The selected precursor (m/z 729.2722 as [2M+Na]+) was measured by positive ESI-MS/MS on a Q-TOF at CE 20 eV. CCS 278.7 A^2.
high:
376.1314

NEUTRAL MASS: 353.1409
FORMULA: C16H23N3O4S
